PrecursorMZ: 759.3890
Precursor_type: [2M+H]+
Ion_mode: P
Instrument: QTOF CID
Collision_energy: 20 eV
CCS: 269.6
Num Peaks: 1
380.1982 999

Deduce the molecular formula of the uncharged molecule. C22H25N3O3. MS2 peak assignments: 380.1982 C22H26N3O3+. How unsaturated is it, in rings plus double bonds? 12.
